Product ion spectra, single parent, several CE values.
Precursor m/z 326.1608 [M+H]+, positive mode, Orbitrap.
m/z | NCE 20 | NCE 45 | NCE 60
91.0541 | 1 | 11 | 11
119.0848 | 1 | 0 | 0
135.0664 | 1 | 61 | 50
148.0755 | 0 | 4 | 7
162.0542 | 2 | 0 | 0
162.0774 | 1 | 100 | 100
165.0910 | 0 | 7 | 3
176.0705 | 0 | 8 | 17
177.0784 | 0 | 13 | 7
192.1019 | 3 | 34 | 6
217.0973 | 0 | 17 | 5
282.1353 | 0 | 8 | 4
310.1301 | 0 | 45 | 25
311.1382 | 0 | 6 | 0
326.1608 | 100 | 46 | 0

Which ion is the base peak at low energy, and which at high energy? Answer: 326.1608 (C17H20N5O2+) and 162.0774 (C7H8N5+), respectively.
What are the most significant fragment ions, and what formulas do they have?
310.1301 C16H16N5O2+, 192.1019 C11H14NO2+, 177.0784 C10H11NO2+, 176.0705 C10H10NO2+, 162.0774 C7H8N5+, 135.0664 C6H7N4+, 91.0541 C7H7+
What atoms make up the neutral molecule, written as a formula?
C17H19N5O2
Propose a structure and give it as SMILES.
COc1cc2c(cc1OC)CN(c1ccc3nnc(C)n3n1)CC2
